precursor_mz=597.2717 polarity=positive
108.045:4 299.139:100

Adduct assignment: [2M+H]+
What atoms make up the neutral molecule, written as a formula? C17H18N2O3
Structure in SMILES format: COc1ccc2c(c1)C(C(=O)NCc1ccc(O)nc1)CC2
MS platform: Bruker timsTOF Pro 2
Energy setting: 40 eV
CCS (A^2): 226.1
